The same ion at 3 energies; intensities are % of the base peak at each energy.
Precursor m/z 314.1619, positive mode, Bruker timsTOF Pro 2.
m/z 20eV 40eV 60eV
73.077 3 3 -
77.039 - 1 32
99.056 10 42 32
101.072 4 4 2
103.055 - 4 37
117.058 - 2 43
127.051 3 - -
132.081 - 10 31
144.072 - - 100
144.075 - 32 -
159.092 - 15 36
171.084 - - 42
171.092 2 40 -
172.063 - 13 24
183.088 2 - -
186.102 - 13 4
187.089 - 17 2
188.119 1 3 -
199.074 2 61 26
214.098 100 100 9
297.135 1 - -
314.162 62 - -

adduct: [M+H]+
fragments: 214.098 C12H12N3O+; 186.102 C11H12N3+; 172.063 C8H6N5+; 171.092 C11H11N2+; 159.092 C10H11N2+; 103.055 C8H7+; 99.056 C4H7N2O+; 77.039 C6H5+
formula: C16H19N5O2
name: N-[1-(2,4-dimethylphenyl)-1H-pyrazol-4-yl]-3-oxopiperazine-1-carboxamide
smiles: Cc1ccc(-n2cc(NC(=O)N3CCNC(=O)C3)cn2)c(C)c1
